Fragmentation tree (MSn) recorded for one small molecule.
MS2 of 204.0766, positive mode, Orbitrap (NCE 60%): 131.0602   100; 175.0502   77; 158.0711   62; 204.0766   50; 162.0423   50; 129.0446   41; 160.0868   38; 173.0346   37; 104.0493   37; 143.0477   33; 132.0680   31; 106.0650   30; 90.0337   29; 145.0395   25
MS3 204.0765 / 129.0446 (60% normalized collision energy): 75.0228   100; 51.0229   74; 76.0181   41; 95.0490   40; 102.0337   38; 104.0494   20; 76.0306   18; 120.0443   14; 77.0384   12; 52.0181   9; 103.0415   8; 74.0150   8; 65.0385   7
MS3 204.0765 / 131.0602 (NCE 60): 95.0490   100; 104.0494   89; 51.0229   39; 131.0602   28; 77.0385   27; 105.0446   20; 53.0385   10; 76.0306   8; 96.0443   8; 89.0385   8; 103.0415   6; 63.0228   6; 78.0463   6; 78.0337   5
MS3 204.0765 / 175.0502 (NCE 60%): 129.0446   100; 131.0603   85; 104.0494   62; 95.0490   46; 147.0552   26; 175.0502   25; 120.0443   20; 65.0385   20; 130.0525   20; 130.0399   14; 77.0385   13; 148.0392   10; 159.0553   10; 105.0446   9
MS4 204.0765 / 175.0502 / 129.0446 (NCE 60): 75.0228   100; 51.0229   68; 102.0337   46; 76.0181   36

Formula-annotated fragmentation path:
C10H10N3O2+, minus C2H5NO2 gives C8H5N2+
C10H10N3O2+, minus C2H3NO2 gives C8H7N2+
C10H10N3O2+, minus CH3N gives C9H7N2O2+, minus CH2O2 gives C8H5N2+
Adduct: [M+H]+
Formula: C10H9N3O2
Smiles: CNc1ncnc2cc(C(=O)O)ccc12
Name: 4-(methylamino)quinazoline-7-carboxylic acid
